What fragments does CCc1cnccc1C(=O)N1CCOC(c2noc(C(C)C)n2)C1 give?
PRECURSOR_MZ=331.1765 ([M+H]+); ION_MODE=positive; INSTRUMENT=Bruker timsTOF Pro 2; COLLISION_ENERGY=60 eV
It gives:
- big peaks, 30-100%: 106.065 [C7H8N+] 134.061 [C8H8NO+]
- mid-size peaks, 5-30%: 77.039 [C6H5+] 78.034 [C5H4N+] 79.041 [C5H5N+] 79.054 93.057 [C6H7N+] 108.080 [C7H10N+] 116.049 [C8H6N+]
- small peaks, 0-5%: 80.049 [C5H6N+] 117.056 120.081 133.052 219.113 [C12H15N2O2+] 246.124
CCS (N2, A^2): 183.8
